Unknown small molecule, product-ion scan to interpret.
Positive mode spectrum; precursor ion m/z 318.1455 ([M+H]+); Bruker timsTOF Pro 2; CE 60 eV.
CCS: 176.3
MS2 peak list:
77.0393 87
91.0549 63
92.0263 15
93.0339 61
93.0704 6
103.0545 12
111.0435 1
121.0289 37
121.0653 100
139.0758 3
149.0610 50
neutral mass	317.1376
formula	C16H19N3O4
smiles	C(=O)(c1cccc(OCC)c1)N1CCOCC1c1nnc(C)o1
